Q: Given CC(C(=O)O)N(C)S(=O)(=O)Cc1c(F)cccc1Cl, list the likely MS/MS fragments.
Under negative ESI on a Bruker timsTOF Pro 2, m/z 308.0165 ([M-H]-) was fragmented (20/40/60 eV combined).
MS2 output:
s > 30 % at m/z 143.007.
m 5–30 % at m/z 102.055, 206.969, 215.989, 308.016.
w ≤ 5 % at m/z 168.022.
